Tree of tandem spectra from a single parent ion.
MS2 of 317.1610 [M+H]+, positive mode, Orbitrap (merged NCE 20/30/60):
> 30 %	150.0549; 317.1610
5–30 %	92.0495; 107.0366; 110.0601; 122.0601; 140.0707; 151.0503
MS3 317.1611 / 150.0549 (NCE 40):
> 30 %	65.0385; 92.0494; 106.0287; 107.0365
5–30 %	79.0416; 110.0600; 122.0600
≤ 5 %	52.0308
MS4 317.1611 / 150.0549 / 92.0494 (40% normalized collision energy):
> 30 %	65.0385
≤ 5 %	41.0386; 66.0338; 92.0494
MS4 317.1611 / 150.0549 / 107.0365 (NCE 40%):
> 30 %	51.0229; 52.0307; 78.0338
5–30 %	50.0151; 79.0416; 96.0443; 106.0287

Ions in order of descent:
C16H21N4O3+, minus C8H13N3O gives C8H8NO2+, minus C2H2O2 gives C6H6N+
C16H21N4O3+, minus C8H13N3O gives C8H8NO2+, minus C2H3O gives C6H5NO+
State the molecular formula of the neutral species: C16H20N4O3. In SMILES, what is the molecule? COc1cncc(C(=O)NC2CCCC2Oc2cn[nH]c2)c1C.
